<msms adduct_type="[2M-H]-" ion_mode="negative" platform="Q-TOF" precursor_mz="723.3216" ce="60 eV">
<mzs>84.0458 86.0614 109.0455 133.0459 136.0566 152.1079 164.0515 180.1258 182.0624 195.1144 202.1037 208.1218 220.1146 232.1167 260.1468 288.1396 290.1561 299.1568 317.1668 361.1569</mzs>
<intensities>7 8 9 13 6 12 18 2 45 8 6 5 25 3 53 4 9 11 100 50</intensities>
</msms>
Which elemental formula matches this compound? C19H23FN2O4
Functional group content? carboxylic acid, amide, benzene ring, piperidine, aryl fluoride
Proper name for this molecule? 2-[1-(1-cyclopropanecarbonylpiperidin-3-yl)-N-[(4-fluorophenyl)methyl]formamido]acetic acid
Compound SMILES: O=C(O)CN(Cc1ccc(F)cc1)C(=O)C1CCCN(C(=O)C2CC2)C1
